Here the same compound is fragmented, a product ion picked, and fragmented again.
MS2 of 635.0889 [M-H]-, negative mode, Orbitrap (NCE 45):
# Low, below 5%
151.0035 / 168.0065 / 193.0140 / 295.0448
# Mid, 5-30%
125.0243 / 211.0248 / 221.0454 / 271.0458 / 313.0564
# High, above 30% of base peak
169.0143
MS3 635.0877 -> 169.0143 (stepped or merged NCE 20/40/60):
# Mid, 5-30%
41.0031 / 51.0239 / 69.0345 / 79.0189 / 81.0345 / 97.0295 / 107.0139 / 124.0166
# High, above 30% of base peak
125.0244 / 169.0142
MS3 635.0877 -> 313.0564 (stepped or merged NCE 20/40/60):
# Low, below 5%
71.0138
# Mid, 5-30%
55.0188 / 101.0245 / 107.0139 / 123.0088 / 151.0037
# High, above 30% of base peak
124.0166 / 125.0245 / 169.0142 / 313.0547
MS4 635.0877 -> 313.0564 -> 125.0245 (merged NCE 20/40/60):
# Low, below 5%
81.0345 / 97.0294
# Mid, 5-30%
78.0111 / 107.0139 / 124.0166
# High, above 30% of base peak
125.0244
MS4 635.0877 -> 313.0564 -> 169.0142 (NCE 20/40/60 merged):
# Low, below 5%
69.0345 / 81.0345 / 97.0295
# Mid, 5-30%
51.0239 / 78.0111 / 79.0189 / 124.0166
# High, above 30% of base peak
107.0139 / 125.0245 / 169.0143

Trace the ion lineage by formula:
C27H23O18- -(C20H18O13)-> C7H5O5-
C27H23O18- -(C14H10O9)-> C13H13O9- -(C7H8O6)-> C6H5O3-
C27H23O18- -(C14H10O9)-> C13H13O9- -(C6H8O4)-> C7H5O5-
Formula	C27H24O18
Class	Tannins
Np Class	Shikimates and Phenylpropanoids; Phenolic acids (C6-C1); Gallotannins
Smiles	O=C(OCC1OC(OC(=O)c2cc(O)c(O)c(O)c2)C(O)C(OC(=O)c2cc(O)c(O)c(O)c2)C1O)c1cc(O)c(O)c(O)c1
Name	1,3,6-Tris-o-(3,4,5-trihydroxybenzoyl)hexopyranose
